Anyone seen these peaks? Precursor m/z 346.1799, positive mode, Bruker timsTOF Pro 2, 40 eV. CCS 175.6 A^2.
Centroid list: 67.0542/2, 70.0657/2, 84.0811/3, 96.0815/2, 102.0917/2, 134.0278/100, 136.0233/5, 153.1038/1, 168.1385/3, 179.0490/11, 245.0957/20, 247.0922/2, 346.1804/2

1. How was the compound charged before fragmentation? [M+H]+
2. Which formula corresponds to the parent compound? C15H27N3O4S
3. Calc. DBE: 4
4. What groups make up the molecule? amide; methoxy; tertiary amine; sulfonamide; pyrrolidine
5. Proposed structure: C1CC(NC(=O)CN2CCCS2(=O)=O)C(N2CCC(OC)C2)C1
6. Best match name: 2-(1,1-dioxo-1lambda6,2-thiazolidin-2-yl)-N-[(1R,2S)-2-(3-methoxypyrrolidin-1-yl)cyclopentyl]acetamide
